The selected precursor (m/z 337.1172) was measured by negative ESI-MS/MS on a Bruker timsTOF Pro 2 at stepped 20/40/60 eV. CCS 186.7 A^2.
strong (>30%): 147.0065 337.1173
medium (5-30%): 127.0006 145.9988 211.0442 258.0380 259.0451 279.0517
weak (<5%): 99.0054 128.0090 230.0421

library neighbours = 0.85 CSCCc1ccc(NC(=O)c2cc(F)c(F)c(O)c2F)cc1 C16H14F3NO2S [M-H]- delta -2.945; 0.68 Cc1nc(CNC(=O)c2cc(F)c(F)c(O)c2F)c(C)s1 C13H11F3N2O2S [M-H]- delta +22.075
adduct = [M-H]-
formula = C17H17F3N2O2
fragments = 259.0451 C14H7F2NO2-, 147.0065 C6H2F3O-, 145.9988 C6HF3O-
smiles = CN(C)CCc1ccc(NC(=O)c2cc(F)c(F)c(O)c2F)cc1
